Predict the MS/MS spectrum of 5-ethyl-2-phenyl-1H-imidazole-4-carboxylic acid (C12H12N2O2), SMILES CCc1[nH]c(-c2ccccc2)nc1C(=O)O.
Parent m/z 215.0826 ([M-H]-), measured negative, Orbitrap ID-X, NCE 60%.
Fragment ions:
156.0690:100 171.0924:8 188.0587:17
